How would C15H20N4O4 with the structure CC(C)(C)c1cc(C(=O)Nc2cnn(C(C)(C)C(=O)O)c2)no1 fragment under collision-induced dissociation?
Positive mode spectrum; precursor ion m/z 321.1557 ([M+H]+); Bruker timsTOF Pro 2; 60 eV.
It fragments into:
Abundant (over 30%): 152.071 [C8H10NO2+], 110.036 [C4H4N3O+]
Less abundant (5 to 30%): 150.067 [C7H8N3O+], 123.056 [C6H7N2O+], 82.041 [C3H4N3+]
Low abundance (up to 5%): 217.109 [C11H13N4O+], 170.081, 108.057 [C5H6N3+], 106.041 [C5H4N3+], 96.009 [C4H2NO2+], 95.061 [C5H7N2+], 94.041 [C4H4N3+], 80.050 [C5H6N+], 77.039
